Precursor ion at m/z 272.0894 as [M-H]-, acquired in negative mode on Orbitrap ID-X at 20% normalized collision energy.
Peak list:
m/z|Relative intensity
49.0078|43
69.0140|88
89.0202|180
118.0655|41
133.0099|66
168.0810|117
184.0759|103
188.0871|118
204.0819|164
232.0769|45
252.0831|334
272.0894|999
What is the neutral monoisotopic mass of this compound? 273.0977. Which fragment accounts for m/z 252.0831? C13H12F2NO2-. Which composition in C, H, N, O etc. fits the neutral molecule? C13H14F3NO2. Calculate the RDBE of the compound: 6. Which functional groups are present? carboxylic acid, tertiary amine, benzene ring, pyrrolidine, trifluoromethyl. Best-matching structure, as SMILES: C(F)(F)(F)C1CN(Cc2ccccc2)CC1C(=O)O. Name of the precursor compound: 1-benzyl-4-(trifluoromethyl)pyrrolidine-3-carboxylic acid.
